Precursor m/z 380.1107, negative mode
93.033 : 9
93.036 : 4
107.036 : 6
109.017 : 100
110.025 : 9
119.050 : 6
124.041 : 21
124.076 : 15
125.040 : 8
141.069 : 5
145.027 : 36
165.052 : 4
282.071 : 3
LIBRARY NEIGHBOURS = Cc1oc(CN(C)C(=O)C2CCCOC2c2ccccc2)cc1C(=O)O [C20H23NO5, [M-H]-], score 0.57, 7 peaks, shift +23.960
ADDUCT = [M-H]-
CANDIDATE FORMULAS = C14H19ClF3N5O2 (+0.1 ppm), C13H27F3NO2PS2 (+1.8 ppm), C19H18F3NO4 (-2.1 ppm), C11H25FNO10P (-5.3 ppm); 122 CHNOPSFCl formulas within 10 ppm
FORMULA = C19H18F3NO4
FRAGMENTS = 165.052 C10H7F2-; 145.027 C7H4F3-; 125.040 C10H5-; 124.076 C7H10NO-; 124.041 C6H6NO2-
SMILES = c1(C(F)(F)F)ccccc1C1CC1C(=O)N(C)Cc1cc(C(=O)O)c(C)o1
NAME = 2-methyl-5-[(N-methyl-1-{2-[2-(trifluoromethyl)phenyl]cyclopropyl}formamido)methyl]furan-3-carboxylic acid
INSTRUMENT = Bruker timsTOF Pro 2
COLLISION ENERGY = 60 eV
CCS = 196.1
